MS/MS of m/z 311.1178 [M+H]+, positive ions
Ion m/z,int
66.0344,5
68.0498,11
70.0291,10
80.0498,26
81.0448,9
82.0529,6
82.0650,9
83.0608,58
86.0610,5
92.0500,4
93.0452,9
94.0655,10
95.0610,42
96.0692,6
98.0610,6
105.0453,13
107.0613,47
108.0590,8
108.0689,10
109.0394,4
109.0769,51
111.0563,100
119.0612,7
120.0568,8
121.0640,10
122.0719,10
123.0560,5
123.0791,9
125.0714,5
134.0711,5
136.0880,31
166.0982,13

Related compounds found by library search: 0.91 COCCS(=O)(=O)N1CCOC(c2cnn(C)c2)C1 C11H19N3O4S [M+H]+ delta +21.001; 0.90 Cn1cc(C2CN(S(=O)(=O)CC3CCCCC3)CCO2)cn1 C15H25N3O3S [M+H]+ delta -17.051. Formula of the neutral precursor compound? C13H18N4O3S. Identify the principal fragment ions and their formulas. 111.0563 C5H7N2O+; 109.0769 C6H9N2+; 83.0608 C4H7N2+. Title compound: 1-({[2-(1-methyl-1H-pyrazol-4-yl)morpholin-4-yl]sulfonyl}methyl)cyclopropane-1-carbonitrile. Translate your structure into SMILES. Cn1cc(C2CN(S(=O)(=O)CC3(C#N)CC3)CCO2)cn1. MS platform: Bruker timsTOF Pro 2. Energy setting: 60 eV. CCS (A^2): 170.8.
